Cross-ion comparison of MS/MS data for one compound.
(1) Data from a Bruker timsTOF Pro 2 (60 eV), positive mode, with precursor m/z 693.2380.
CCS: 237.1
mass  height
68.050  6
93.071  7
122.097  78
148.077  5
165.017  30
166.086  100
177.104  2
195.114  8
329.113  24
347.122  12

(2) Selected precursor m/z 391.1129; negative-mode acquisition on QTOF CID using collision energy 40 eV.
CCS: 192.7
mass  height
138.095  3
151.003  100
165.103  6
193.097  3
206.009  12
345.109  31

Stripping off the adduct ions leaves 346.1154 from 693.2380 as [2M+H]+, 346.1147 from 391.1129 as [M+HCOO]-.
{"formula": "C18H19FN2O2S", "fragments": "from the [M+HCOO]- precursor, 345.109 C18H18FN2O2S-; 206.009 C10H5FNOS-; 193.097 C10H13N2O2-; 165.103 C9H13N2O-; 151.003 C8H4FS-", "smiles": "O=C(NCc1cc2cc(F)ccc2s1)N1CC2CC3CC2C1C3O"}
